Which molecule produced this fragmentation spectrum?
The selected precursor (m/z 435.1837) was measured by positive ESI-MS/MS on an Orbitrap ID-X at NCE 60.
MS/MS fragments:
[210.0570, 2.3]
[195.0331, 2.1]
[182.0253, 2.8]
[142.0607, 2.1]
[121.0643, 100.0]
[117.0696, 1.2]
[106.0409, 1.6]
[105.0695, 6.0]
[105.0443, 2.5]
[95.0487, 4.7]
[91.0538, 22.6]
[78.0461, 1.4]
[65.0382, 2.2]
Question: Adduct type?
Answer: [M+H]+
Question: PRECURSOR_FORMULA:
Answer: C24H27N4O2S+
Question: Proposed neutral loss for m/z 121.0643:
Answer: C16H18N4OS
Question: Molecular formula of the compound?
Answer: C24H26N4O2S
Question: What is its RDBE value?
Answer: 14
Question: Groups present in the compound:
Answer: methoxy; thioether; benzene ring; pyrazole; pyrimidine
Question: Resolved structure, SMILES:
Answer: CCn1nc(C)c2nc(SCc3cccc(OC)c3)n(CCc3ccccc3)c(=O)c21
